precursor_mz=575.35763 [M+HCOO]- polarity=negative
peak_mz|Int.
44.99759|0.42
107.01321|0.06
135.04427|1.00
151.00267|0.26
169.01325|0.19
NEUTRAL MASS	530.3607
CANDIDATE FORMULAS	C29H42N10 (+0.1 ppm), C26H43FN10O (-2.1 ppm), C32H50O6 (-2.5 ppm), C23H52FN4O6P (-2.7 ppm), C26H54ClF2N2O2P (+2.8 ppm); 54 CHNOPSFCl formulas within 5 ppm
FORMULA	C32H50O6
CLASS	Prenol lipids
NP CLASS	Terpenoids / Triterpenoids / Fusidane triterpenoids
GROUPS	ester; ketone; alcohol; steroid-type tetracycle
SMILES	C1C(C)C2=C3CC(O)C4C5(C)CCC(=O)C(C)(C)C5CCC4(C)C3(C)CC2OC1C(OC(C)=O)C(C)(C)O
NAME	Alisol F 24-acetate
REPORTED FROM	Phellodendron amurense
INSTRUMENT	Orbitrap ID-X
COLLISION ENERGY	NCE 60
